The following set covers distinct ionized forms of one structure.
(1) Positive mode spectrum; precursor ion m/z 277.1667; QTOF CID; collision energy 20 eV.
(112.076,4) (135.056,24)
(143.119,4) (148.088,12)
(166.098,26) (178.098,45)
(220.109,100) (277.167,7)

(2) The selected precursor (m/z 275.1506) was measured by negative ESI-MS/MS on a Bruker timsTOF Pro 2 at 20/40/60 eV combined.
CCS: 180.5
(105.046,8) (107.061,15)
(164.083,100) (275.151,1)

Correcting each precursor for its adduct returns 276.1594 from 277.1667 as [M+H]+, 276.1579 from 275.1506 as [M-H]-.
Formula	C14H20N4O2
Fragments	from the [M+H]+ precursor, 220.109 C11H14N3O2+; 178.098 C9H12N3O+; 166.098 C8H12N3O+; 148.088 C8H10N3+; 135.056 C7H7N2O+
Smiles	CN(CCC(=O)NC1CC1)C(=O)c1n[nH]c2c1CCC2
